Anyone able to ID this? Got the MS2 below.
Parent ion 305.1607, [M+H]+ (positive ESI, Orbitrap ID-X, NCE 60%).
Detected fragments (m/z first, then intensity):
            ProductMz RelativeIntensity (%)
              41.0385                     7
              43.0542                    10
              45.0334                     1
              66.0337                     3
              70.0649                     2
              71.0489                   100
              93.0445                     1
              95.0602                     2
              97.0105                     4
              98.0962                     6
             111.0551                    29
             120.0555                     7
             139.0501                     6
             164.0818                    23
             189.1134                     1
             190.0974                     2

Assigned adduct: [M+H]+. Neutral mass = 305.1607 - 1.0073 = 304.1534 Da.
How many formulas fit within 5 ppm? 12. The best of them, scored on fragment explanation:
C15H20N4O3 -0.4 ppm, 98%
C11H24F3N2O2P +2.2 ppm, 63%
C10H21ClN8O +2.4 ppm, 82%
C9H21N8O2P +3.0 ppm, 98%
C12H21FN4O4 -4.1 ppm, 82%
Tied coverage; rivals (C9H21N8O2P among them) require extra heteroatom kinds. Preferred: C15H20N4O3, -0.4 ppm, RDBE 8.
Proposed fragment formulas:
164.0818 C8H10N3O+, loss of C7H11NO2
111.0551 C5H7N2O+, loss of C10H14N2O2
71.0489 C4H7O+, loss of C11H14N4O2
43.0542 C3H7+, loss of C12H14N4O3
41.0385 C3H5+, loss of C12H16N4O3
Substructures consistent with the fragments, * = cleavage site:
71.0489 *C1CCCO1
Solution: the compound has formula C15H20N4O3 and SMILES Cc1cncc(C(=O)N2CCN(C(=O)C3CCCO3)CC2)n1.
